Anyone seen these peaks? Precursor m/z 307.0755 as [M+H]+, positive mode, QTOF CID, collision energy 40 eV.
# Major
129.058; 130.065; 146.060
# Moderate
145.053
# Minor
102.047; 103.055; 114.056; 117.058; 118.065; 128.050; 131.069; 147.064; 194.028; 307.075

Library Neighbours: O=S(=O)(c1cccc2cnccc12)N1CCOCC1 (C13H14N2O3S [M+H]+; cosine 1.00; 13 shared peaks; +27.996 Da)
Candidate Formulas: C14H14N2O4S (+2.6 ppm), C11H12F2N2O6 (+6.1 ppm), C11H10N6O5 (-9.9 ppm); 71 CHNOPSFCl formulas within 10 ppm
Formula: C14H14N2O4S
Precursor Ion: C14H15N2O4S+
Smiles: O=C(O)C1CCN(S(=O)(=O)c2cccc3cnccc23)C1
